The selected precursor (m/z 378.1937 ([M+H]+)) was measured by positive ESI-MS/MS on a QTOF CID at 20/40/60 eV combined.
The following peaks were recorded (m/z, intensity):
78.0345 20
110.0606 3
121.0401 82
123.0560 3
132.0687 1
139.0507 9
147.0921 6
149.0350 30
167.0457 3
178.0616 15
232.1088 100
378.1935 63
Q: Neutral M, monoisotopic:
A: 377.1852
Q: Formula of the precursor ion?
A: C21H24N5O2+
Q: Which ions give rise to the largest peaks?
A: 232.1088 C12H14N3O2+, 149.0350 C7H5N2O2+, 121.0401 C6H5N2O+
Q: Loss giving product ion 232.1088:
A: C9H10N2
Q: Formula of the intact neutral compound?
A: C21H23N5O2
Q: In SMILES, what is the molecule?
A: CCc1nc2ccccc2n1C1CCCN(C(=O)c2ccc(C(N)=O)cn2)C1
